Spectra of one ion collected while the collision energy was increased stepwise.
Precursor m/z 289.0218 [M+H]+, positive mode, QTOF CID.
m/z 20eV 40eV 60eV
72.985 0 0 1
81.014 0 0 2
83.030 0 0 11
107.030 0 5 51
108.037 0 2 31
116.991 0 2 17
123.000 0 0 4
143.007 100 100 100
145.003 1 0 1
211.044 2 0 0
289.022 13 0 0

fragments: 143.007 C7H5ClF+, 108.037 C7H5F+, 107.030 C7H4F+
formula: C11H10ClFN2O2S
smiles: CS(=O)(=O)c1nccn1Cc1cc(Cl)ccc1F
